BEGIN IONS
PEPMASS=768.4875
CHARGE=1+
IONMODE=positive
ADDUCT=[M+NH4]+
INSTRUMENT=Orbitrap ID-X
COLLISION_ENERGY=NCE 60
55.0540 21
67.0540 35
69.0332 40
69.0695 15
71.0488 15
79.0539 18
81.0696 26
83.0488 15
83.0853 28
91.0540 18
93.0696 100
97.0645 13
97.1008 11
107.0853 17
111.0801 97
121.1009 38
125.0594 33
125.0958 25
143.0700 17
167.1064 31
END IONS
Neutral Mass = 750.4554
Formula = C41H66O12
Rdbe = 9
Np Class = Polyketides / Polyethers / Macrotetrolides
Groups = lactone
Smiles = CCC1CC2CCC(O2)C(C)C(=O)OC(C)CC2CCC(O2)C(C)C(=O)OC(C)CC2CCC(O2)C(C)C(=O)OC(C)CC2CCC(O2)C(C)C(=O)O1
Name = Monactin
Main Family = Streptomycetaceae
